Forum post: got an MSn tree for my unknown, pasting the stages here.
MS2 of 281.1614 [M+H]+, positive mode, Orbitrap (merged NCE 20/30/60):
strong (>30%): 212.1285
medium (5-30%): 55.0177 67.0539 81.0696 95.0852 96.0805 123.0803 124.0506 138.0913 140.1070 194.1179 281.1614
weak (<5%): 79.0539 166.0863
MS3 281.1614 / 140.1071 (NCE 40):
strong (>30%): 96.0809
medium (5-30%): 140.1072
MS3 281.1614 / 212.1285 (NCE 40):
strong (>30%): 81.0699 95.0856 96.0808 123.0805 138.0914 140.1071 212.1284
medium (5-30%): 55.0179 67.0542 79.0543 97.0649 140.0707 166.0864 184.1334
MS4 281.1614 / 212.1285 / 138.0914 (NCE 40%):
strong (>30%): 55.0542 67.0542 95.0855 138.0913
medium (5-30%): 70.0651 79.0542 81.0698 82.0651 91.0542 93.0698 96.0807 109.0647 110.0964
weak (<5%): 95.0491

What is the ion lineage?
C13H21N4O3+, minus C5H7N3O2 gives C8H14NO+
C13H21N4O3+, minus C2H3N3 gives C11H18NO3+, minus C3H6O2 gives C8H12NO+
formula: C13H20N4O3
smiles: O=C(O)CCC1CCCN(C(=O)CCn2cncn2)C1
